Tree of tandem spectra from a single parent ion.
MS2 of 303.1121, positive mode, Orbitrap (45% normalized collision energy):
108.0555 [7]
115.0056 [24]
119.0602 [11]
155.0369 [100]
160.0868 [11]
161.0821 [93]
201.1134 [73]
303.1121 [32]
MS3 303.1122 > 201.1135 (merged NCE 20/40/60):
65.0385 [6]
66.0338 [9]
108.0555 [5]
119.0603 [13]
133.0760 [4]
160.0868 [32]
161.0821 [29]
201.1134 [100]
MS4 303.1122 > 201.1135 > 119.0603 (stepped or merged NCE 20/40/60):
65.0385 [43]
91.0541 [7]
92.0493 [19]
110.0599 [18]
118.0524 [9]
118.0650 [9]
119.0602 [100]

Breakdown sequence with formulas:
C14H16ClN6+ -(C3H3ClN2)-> C11H13N4+ -(C4H6N2)-> C7H7N2+
- Anyone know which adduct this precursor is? [M+H]+
- Which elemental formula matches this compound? C14H15ClN6
- Proposed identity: 4-chloro-1-[(1-{5-methylpyrazolo[1,5-a]pyrimidin-7-yl}azetidin-3-yl)methyl]-1H-pyrazole
- Structure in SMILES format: Cc1cc(N2CC(Cn3cc(Cl)cn3)C2)n2nccc2n1
